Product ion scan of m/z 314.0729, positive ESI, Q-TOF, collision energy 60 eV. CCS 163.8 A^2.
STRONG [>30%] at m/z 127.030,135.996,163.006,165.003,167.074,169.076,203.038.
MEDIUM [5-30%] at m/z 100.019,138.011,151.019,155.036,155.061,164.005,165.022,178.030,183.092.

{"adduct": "[M+H]+", "formula": "C13H16ClN3O2S", "smiles": "CS(=O)(=O)NC1CCCN(c2c(Cl)cccc2C#N)C1"}
